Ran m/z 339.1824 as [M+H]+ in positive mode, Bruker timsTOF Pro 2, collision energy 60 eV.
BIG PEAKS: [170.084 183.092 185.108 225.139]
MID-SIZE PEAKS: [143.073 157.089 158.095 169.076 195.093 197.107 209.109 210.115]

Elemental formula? C19H22N4O2
What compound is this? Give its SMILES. Cc1cnc2c(C)cccc2c1N1CC(O)C(Oc2cnn(C)c2)C1
